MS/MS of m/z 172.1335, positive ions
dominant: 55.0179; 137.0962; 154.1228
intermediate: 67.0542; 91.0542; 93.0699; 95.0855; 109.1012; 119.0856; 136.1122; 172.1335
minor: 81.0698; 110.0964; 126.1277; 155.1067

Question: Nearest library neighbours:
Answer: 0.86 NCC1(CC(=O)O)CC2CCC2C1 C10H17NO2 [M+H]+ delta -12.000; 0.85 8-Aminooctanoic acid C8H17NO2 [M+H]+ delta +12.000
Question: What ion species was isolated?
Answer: [M+H]+
Question: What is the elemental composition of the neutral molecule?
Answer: C9H17NO2
Question: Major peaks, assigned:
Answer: 154.1228 C9H16NO+; 137.0962 C9H13O+; 119.0856 C9H11+; 95.0855 C7H11+; 55.0179 C3H3O+
Question: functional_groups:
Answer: carboxylic acid, primary amine
Question: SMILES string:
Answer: NCC1(CC(=O)O)CCCCC1
Question: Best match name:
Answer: gabapentin
Question: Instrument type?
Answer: Orbitrap ID-X
Question: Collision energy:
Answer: 30% (normalized)
